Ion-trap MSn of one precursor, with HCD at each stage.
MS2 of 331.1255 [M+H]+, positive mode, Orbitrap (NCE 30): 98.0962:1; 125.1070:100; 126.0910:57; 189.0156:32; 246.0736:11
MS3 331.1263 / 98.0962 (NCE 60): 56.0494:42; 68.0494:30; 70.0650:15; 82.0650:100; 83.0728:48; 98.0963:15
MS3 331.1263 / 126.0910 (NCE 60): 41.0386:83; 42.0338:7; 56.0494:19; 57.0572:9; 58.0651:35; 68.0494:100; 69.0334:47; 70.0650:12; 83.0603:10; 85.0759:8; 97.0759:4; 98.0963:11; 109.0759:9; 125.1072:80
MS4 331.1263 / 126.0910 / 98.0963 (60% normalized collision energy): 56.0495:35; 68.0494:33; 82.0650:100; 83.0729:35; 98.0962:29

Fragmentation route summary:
C15H18F3N2O3+, minus C9H6F3NO3 gives C6H12N+
C15H18F3N2O3+, minus C8H6F3NO2 gives C7H12NO+, minus CO gives C6H12N+
Question: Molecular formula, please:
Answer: C15H17F3N2O3
Question: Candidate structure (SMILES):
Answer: CC(CN1CCCC1=O)NC(=O)c1ccc(OC(F)(F)F)cc1
